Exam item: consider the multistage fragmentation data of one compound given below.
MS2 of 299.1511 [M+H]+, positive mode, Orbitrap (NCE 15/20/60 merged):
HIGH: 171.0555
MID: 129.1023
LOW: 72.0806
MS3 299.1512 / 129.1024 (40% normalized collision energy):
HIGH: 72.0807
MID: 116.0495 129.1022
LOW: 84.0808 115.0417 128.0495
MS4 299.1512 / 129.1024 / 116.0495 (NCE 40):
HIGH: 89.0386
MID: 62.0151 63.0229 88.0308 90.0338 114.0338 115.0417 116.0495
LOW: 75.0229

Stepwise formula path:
C16H19N4O2+, minus C10H6N2O gives C6H13N2O+
State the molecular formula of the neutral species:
C16H18N4O2
What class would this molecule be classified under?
Carboxylic acids and derivatives / Amino acids, peptides, and analogues
What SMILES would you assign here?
c1nccc2cc(NC(=O)NCC(=O)N3CCCC3)ccc12
